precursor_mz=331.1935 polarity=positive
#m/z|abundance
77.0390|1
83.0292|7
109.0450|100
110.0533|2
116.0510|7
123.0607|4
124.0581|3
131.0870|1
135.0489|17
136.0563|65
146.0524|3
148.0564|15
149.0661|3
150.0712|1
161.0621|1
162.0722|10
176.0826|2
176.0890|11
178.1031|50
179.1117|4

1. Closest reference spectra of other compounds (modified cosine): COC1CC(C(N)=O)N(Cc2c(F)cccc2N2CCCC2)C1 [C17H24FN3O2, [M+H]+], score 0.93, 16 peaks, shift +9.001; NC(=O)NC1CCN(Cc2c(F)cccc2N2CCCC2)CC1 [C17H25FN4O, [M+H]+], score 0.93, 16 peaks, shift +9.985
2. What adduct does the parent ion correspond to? [M+H]+
3. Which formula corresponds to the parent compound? C18H23FN4O
4. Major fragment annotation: 178.1031 C11H13FN+; 136.0563 C8H7FN+; 109.0450 C7H6F+
5. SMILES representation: OC1CC(NCc2c(F)cccc2N2CCCC2)C1n1cccn1
6. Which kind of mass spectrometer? Bruker timsTOF Pro 2
7. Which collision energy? 60 eV
8. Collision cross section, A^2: 173.5
